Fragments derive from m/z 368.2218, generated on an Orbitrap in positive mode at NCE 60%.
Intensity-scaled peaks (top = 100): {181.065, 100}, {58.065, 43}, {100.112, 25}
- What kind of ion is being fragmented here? [M]+
- Calculated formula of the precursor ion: C23H30NO3+
- Assigned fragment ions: 181.065 C13H9O+; 100.112 C6H14N+
- Formula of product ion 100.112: C6H14N+
- what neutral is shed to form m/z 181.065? C10H21NO2
- Chemical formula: C23H30NO3+
- Assign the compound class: Benzopyrans / 1-benzopyrans
- Substructures: ester; quaternary ammonium; benzene ring
- Write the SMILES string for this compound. CC(C)[N+](C)(CCOC(=O)C1c2ccccc2Oc2ccccc21)C(C)C
- Chemical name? propantheline
